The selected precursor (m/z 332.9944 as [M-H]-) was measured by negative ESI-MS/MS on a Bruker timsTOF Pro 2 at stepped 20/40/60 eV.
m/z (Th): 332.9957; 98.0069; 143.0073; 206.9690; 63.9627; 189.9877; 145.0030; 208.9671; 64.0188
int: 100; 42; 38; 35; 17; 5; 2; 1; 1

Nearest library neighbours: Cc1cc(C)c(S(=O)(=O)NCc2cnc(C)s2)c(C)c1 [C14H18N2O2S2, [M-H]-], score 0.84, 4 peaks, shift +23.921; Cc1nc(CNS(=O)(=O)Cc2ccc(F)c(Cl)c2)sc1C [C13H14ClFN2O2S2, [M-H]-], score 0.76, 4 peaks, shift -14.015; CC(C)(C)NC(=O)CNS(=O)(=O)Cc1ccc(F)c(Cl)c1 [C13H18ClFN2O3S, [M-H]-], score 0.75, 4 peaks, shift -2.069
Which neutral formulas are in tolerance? C12H12ClFN2O2S2 (+1.2 ppm), C9H8Cl2F4N4O (+1.6 ppm), C15H5F3N2O2S (-2.1 ppm), C8H12ClFN2O7S (-6.3 ppm); 116 CHNOPSFCl formulas within 10 ppm
What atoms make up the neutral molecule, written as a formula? C12H12ClFN2O2S2
What's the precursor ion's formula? C12H11ClFN2O2S2-
Predicted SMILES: Cc1cnc(CNS(=O)(=O)Cc2ccc(F)c(Cl)c2)s1
